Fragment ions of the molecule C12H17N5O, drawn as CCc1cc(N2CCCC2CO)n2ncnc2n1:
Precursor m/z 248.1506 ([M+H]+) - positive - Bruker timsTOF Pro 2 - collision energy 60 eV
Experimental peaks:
Medium (5-30%)	80.0494 85.0512 97.0507 109.0516 120.0560 121.0519 122.0594 122.0715 137.0826 147.0668 161.0699 161.0840 162.0897 164.0941 176.0921
Strong (>30%)	67.0290 95.0354 96.0559 123.0670 149.0696
Ion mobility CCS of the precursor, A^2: 155.1
